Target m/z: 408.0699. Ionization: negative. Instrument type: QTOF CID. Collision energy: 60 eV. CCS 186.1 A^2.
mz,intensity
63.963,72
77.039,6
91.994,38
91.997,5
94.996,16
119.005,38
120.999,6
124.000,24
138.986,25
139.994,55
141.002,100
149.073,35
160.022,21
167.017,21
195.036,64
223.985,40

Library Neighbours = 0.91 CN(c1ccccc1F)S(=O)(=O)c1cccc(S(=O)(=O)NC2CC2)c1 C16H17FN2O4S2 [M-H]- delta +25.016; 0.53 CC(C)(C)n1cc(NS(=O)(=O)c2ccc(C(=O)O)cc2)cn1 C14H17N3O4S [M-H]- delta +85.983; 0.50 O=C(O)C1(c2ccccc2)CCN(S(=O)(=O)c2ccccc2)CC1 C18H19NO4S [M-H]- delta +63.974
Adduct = [M-H]-
Formula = C17H19N3O5S2
Rdbe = 10
Groups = sulfonamide; benzene ring; pyridine
Smiles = CC1CN(S(=O)(=O)c2cccc(S(=O)(=O)NC3CC3)c2)c2cccnc2O1
Name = N-cyclopropyl-3-({3-methyl-1H,2H,3H-pyrido[2,3-b][1,4]oxazin-1-yl}sulfonyl)benzene-1-sulfonamide
